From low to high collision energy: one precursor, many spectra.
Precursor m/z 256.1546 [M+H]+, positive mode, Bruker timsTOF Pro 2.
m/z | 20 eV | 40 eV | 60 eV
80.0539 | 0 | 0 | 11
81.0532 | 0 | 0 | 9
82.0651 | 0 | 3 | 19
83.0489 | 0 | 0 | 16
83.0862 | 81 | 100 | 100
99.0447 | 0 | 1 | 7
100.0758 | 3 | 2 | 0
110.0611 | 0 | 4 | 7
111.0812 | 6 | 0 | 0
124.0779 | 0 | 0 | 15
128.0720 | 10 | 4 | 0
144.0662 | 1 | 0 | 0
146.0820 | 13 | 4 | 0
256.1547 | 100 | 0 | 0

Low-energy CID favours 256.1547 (C13H22NO4+), whereas high-energy CID favours 83.0862 (C6H11+).
Question: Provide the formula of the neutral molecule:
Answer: C13H21NO4
Question: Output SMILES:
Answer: CC1(C(=O)N2CCC(O)(C(=O)O)CC2)CCCC1
Question: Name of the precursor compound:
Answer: 4-hydroxy-1-(1-methylcyclopentanecarbonyl)piperidine-4-carboxylic acid
